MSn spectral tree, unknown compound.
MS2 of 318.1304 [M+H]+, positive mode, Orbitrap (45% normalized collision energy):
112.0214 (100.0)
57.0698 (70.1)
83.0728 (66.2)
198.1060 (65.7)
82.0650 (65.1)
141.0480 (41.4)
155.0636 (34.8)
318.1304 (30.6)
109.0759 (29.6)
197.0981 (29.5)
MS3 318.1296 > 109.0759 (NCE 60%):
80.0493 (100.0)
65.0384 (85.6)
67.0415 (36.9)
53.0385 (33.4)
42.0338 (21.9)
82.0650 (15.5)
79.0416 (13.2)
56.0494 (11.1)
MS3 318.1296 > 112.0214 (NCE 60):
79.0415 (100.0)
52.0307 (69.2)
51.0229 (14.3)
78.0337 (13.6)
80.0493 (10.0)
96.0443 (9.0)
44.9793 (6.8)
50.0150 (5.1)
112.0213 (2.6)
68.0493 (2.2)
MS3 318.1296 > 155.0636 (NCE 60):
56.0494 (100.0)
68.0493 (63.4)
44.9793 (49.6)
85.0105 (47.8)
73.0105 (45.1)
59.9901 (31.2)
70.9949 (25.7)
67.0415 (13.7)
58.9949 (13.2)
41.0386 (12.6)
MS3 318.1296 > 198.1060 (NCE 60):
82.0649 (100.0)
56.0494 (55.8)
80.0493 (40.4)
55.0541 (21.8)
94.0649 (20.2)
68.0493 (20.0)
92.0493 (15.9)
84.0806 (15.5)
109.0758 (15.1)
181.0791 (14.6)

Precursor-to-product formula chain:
C13H24N3O2S2+ -(C8H18N2O2S)-> C5H6NS+
C13H24N3O2S2+ -(C6H13NO2S)-> C7H11N2S+
C13H24N3O2S2+ -(C4H8O2S)-> C9H16N3S+
What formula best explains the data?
C13H23N3O2S2
Structure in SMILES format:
CCCCS(=O)(=O)N1CCC(c2nnc(CC)s2)CC1
